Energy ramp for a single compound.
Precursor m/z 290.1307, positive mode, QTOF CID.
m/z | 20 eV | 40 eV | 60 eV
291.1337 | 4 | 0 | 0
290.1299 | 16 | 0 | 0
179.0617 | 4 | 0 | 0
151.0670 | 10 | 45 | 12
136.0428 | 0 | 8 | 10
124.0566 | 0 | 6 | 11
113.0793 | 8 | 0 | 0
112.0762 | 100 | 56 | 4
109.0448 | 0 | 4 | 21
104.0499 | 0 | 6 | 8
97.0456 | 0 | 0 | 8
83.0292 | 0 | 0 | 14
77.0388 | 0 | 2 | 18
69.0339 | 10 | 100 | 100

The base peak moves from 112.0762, C6H10NO+, at the lowest energy to 69.0339, C4H5O+, at the highest.
1. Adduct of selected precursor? [M+H]+
2. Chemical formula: C15H16FN3O2
3. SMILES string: Cc1ccc(-c2noc(C3CC(C)CC(=O)N3)n2)c(F)c1
